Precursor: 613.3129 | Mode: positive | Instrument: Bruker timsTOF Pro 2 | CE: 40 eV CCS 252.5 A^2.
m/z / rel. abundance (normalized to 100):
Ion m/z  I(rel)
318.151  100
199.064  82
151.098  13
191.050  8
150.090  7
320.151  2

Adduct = [2M+Na]+
Formula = C16H25NO2S
Fragments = 318.151 C16H25NNaO2S+; 199.064 C7H14NNaO2S+; 191.050 C9H12NaOS+
Smiles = Cc1ccc(C)c(CS(=O)C(C)C(=O)NC(C)(C)C)c1
